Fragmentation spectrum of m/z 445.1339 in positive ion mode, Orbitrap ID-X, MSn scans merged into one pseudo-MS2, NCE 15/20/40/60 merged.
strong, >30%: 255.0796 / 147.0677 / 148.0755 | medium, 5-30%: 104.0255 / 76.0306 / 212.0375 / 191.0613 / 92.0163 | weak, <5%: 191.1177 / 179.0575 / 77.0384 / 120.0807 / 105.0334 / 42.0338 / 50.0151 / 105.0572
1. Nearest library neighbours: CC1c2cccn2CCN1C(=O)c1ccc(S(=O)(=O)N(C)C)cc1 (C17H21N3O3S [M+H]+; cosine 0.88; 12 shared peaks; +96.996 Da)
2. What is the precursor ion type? [M+H]+
3. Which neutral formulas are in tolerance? C21H21FN4O4S (-0.3 ppm), C15H29ClN4O5S2 (-0.4 ppm), C14H24F4O11 (+2.6 ppm), C22H22FN2O5P (+3.6 ppm), C13H25F4N2O8P (-4.1 ppm); 143 CHNOPSFCl formulas within 5 ppm
4. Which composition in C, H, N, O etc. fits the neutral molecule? C21H21FN4O4S
5. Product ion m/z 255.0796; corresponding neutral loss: C10H7FN2O
6. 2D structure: CN(C)S(=O)(=O)c1ccc(C(=O)NCCOc2ccc(-c3ccc(F)cc3)nn2)cc1
